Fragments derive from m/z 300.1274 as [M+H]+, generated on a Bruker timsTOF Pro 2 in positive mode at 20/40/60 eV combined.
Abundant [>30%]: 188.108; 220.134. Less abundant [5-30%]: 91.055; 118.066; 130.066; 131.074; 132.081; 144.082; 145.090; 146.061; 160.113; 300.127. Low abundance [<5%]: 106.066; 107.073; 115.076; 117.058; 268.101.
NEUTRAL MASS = 299.1191
DIAGNOSTIC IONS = 91.055 = benzyl/tropylium
FORMULA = C14H21NO4S
RDBE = 5
NAME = methyl 4-{[2-(methanesulfonylmethyl)phenyl]amino}-3-methylbutanoate
SMILES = c1(NCC(C)CC(=O)OC)ccccc1CS(C)(=O)=O
